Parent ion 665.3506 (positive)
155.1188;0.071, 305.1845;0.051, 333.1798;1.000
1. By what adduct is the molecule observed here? [2M+H]+
2. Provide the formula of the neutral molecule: C16H23F3N2O2
3. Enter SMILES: O=C1CN(C(=O)C2CCCC(C(F)(F)F)C2)C2CCCCC2N1
4. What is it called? 4-[3-(trifluoromethyl)cyclohexanecarbonyl]-decahydroquinoxalin-2-one
5. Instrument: Bruker timsTOF Pro 2
6. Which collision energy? 40 eV
7. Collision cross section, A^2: 257.5
